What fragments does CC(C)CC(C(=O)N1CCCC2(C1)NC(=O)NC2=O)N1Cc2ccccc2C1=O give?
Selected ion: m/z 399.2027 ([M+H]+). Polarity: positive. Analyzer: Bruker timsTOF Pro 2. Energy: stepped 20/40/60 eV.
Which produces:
91.0548 35 C7H7+
119.0499 34 C8H7O+
132.0450 25 C8H6NO+
134.0608 50 C8H8NO+
146.0607 499 C9H8NO+
160.0764 261 C10H10NO+
202.1237 999 C13H16NO+
230.1184 252 C14H16NO2+
